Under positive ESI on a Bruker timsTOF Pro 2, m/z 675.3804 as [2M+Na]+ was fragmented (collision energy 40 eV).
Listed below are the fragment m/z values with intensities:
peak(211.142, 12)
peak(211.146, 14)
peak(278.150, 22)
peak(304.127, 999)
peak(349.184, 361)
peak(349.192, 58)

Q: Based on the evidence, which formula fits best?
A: C15H26N4O4
Q: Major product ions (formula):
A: 304.127 C13H19N3NaO4+
Q: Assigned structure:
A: CCNC(=O)NC(=O)CN1CCCCC1C(=O)N1CCOCC1
